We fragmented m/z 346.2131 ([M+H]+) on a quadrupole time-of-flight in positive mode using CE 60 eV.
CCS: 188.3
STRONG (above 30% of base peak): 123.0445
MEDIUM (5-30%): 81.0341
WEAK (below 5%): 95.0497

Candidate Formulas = C16H28FN3O4 (-1.6 ppm), C19H27N3O3 (+1.7 ppm), C15H23N9O (+9.5 ppm); 27 CHNOPSFCl formulas within 10 ppm
Formula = C19H27N3O3
Precursor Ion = C19H28N3O3+
Fragments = 123.0445 C7H7O2+, 95.0497 C6H7O+, 81.0341 C5H5O+
Smiles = C1CCC1C1CC1NC(=O)N1CCN(C(=O)c2cc(C)oc2C)CC1
Name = rac-N-[(1R,2S)-2-cyclobutylcyclopropyl]-4-(2,5-dimethylfuran-3-carbonyl)piperazine-1-carboxamide
